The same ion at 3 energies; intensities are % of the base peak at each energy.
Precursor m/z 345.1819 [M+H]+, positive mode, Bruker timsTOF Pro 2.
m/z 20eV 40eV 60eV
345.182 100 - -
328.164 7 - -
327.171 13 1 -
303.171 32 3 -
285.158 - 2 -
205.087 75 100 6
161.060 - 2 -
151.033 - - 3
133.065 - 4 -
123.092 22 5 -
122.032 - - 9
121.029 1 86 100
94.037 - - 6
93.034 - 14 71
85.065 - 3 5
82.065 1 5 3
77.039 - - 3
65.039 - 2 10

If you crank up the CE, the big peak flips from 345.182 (C19H25N2O4+) to 121.029 (C7H5O2+).
FRAGMENTS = 327.171 C19H23N2O3+; 303.171 C17H23N2O3+; 205.087 C12H13O3+; 123.092 C7H11N2+; 121.029 C7H5O2+; 93.034 C6H5O+; 65.039 C5H5+
FORMULA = C19H24N2O4
SMILES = c1(OCC2CCCO2)cccc(C(=O)N2C3CCC2CC(=O)NC3)c1
NAME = 9-{3-[(oxolan-2-yl)methoxy]benzoyl}-3,9-diazabicyclo[4.2.1]nonan-4-one
